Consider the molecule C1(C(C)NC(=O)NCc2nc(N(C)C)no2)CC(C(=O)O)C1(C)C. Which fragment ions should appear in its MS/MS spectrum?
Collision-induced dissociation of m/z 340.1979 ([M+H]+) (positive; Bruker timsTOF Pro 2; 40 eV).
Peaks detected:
ms2 <- data.frame(m_z = c(155.1271, 154.1234, 143.0935, 128.0698, 126.0667, 114.0668, 109.1019, 101.0604, 98.0719, 87.0563, 86.0720, 83.0505, 81.0707, 73.0406, 71.0615, 67.0550),
  height = c(6.9, 12.3, 82.1, 11.4, 39.6, 100.0, 82.2, 11.1, 19.1, 25.8, 24.4, 5.4, 8.7, 5.9, 26.9, 6.4),
  assignment = c(NA, "C9H16NO+", "C5H11N4O+", "C6H10NO2+", "C5H8N3O+", "C4H8N3O+", "C8H13+", "C5H9O2+", "C4H8N3+", "C3H7N2O+", "C3H8N3+", "C5H7O+", "C6H9+", "C2H5N2O+", "C3H7N2+", "C5H7+"))
